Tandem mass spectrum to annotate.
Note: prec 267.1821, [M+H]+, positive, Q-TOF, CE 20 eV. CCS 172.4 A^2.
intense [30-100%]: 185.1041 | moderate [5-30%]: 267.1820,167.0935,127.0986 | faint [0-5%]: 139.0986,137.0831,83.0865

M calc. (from [M+H]+): 267.1821 - 1.0073 = 266.1748 Da
With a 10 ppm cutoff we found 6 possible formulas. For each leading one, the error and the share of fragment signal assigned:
C13H22N4O2 +2.1 ppm, 100%
C10H23FN4O3 -2.2 ppm, 95%
C11H27N2O3P -4.2 ppm, 100%
C8H23ClN8 +5.3 ppm, 91%
Tie-break: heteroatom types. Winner C13H22N4O2 (+2.1 ppm, RDBE 5); runner-up C11H27N2O3P needs more element kinds.
Fragment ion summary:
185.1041 C7H13N4O2+, loss of C6H10
167.0935 C7H11N4O+, loss of C6H12O
139.0986 C6H11N4+, loss of C7H12O2
127.0986 C5H11N4+, loss of C8H12O2
Spectrum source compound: CC(C)c1nnc(NC(=O)COC2CCCCC2)[nH]1, C13H22N4O2.
